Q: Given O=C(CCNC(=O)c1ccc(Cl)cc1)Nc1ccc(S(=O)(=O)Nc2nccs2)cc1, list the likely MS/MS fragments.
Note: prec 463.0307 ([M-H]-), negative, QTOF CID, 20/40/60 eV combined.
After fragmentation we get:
463.0313:100[C19H16ClN4O4S2-] 365.0384:23 301.0766:26 154.0067:21[C7H5ClNO-] 146.0614:32[C9H8NO-] 92.0512:14[C6H6N-]
Collision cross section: 195.8
